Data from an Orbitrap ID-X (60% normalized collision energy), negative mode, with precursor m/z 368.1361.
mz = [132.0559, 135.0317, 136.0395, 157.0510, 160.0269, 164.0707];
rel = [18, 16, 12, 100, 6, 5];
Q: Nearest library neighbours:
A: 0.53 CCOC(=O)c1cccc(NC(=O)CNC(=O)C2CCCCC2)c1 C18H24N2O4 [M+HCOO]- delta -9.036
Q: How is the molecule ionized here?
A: [M+HCOO]-
Q: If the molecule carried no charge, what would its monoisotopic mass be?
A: 323.1382
Q: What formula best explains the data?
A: C17H17N5O2
Q: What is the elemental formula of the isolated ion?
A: C18H18N5O4-
Q: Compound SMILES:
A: CCOc1cc(C2N=C(N)Nc3nc4ccccc4n32)ccc1O
